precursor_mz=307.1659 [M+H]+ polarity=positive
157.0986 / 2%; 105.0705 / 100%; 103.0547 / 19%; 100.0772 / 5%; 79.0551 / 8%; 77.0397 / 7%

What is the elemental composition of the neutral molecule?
C16H22N2O4
Which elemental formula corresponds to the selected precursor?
C16H23N2O4+
Hydrogen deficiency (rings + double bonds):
7
Which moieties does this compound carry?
amide, alcohol, benzene ring, piperidine
Resolved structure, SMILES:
NC(=O)C1(O)CCCN(C(=O)COCCc2ccccc2)C1
Instrument:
Bruker timsTOF Pro 2
CE:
40 eV
CCS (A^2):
168.3
